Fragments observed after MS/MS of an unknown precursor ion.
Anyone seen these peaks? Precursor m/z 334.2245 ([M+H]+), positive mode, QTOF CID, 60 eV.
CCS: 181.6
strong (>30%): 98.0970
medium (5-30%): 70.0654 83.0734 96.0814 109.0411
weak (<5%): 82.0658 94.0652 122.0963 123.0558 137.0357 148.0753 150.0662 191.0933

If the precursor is [M+H]+, then M = 334.2245 - 1.0073 = 333.2172 Da.
Accurate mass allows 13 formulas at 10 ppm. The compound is C17H27N5O2 (+2.2 ppm, 7 rings plus double bonds).
Peak-by-peak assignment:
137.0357 C6H5N2O2+, loss of C11H23N3
109.0411 C5H5N2O+, loss of C12H23N3O
98.0970 C6H12N+, loss of C11H16N4O2
96.0814 C6H10N+, loss of C11H18N4O2
83.0734 C5H9N+, loss of C12H19N4O2
82.0658 C5H8N+, loss of C12H20N4O2
70.0654 C4H8N+, loss of C13H20N4O2; pyrrolinium (proline/pyrrolidine immonium)
Observed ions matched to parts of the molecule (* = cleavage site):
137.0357 *C(=O)c1ncc(OC)cn1
109.0411 *c1ncc(OC)cn1
98.0970 *C1CCN(C)CC1
96.0814 *C1CCN(C)CC1
Taken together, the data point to COc1cnc(C(=O)N(C)C2CCN(C3CCN(C)CC3)C2)nc1 (C17H27N5O2).
